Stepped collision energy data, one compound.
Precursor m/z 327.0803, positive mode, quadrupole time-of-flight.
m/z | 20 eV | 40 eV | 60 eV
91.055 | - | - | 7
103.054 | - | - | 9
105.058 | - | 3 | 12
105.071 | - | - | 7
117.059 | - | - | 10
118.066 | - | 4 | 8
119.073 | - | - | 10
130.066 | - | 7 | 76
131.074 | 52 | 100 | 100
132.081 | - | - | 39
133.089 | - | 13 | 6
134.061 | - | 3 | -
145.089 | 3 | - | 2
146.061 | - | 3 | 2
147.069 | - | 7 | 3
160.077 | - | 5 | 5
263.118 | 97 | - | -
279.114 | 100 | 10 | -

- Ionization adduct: [M+H-NH3]+
- Write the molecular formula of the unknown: C17H17N3O3S
- SMILES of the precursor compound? N#Cc1cccc(OCCN2CCc3cc(S(N)(=O)=O)ccc32)c1
